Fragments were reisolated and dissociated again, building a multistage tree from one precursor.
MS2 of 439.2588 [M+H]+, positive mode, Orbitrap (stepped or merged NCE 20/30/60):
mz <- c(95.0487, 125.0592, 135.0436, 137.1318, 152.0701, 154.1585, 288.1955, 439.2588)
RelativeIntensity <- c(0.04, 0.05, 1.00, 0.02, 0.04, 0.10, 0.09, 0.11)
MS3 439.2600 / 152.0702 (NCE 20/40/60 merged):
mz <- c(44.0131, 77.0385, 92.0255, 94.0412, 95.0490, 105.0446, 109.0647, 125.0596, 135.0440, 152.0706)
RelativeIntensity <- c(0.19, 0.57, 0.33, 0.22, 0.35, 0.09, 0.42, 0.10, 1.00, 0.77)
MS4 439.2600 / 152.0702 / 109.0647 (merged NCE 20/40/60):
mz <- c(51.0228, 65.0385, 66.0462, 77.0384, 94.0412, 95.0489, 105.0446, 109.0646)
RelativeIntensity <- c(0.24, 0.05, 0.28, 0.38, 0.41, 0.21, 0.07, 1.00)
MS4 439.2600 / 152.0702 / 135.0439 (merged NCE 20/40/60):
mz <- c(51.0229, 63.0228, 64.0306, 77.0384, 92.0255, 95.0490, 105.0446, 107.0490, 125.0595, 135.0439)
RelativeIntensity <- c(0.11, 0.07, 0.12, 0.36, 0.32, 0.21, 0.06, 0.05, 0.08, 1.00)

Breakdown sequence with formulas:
C26H35N2O4+, minus C18H25NO2 gives C8H10NO2+, minus CHNO gives C7H9O+
C26H35N2O4+, minus C18H25NO2 gives C8H10NO2+, minus H3N gives C8H7O2+
FORMULA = C26H34N2O4
SMILES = C(=O)(NC1CC(C)(C)CC(C)(CNC(=O)c2ccc(OC)cc2)C1)c1ccc(OC)cc1
